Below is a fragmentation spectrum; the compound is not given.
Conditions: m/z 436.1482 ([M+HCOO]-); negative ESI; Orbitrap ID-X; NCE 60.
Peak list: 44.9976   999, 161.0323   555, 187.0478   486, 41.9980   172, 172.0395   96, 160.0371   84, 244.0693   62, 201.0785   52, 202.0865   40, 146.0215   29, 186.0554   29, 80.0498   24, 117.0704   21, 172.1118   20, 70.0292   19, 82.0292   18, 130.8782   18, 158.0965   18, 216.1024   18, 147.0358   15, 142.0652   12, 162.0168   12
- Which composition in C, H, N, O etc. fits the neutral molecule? C20H20F3N3O2
- Groups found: amide; lactam; benzene ring; pyridine; piperazine; trifluoromethyl
- Translate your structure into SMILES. CCC(C(=O)N1CCN(c2ccnc(C(F)(F)F)c2)C(=O)C1)c1ccccc1
